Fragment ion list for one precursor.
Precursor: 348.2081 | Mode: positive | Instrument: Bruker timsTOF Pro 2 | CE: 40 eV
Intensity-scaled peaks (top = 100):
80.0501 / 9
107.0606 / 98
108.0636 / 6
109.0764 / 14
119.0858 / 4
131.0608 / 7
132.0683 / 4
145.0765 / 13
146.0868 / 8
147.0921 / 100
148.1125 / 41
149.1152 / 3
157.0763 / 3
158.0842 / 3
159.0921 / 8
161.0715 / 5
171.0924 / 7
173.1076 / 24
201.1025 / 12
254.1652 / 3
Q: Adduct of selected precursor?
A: [M+H]+
Q: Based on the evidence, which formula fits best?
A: C22H25N3O
Q: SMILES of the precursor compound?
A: C#CCCCC(=O)Nc1ncccc1CN1CCc2ccccc2CC1
